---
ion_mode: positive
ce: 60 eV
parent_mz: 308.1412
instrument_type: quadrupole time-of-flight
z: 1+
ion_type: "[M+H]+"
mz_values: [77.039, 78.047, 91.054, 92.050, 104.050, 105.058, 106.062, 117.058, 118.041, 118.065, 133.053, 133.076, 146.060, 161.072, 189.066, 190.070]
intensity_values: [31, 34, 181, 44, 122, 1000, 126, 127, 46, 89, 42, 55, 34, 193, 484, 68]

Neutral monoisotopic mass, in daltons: 307.1332
Can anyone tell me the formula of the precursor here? C15H19FN3O3+
MS2 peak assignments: 189.066 C10H9N2O2+; 117.058 C8H7N+; 105.058 C7H7N+
Fragment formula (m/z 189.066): C10H9N2O2+
Determine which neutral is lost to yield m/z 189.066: C5H10FNO
Which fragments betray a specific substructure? 77.039 = phenyl
Write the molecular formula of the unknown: C15H18FN3O3
Rings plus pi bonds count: 8
Which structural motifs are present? amide; alcohol; urea; benzene ring; pyrrolidine
What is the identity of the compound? 1-{4-[(2S,4S)-4-fluoro-2-(hydroxymethyl)pyrrolidine-1-carbonyl]phenyl}imidazolidin-2-one
Suggested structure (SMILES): C(=O)(c1ccc(N2CCNC2=O)cc1)N1CC(F)CC1CO
